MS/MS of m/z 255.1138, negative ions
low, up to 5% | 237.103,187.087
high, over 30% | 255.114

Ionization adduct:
[M-H]-
Candidate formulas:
C15H16N2O2 (-0.4 ppm), C6H18FN6O2P (-0.8 ppm), C10H17ClN6 (+2.9 ppm), C10H16F4N2O (+4.7 ppm); 11 CHNOPSFCl formulas within 5 ppm
Which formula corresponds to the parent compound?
C15H16N2O2
Top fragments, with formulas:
237.103 C15H13N2O-
Annotation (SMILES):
Cc1cc2[nH]c(=O)cc(C)c2cc1NC(=O)C1CC1
Which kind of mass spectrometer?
Orbitrap ID-X
CE:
NCE 20
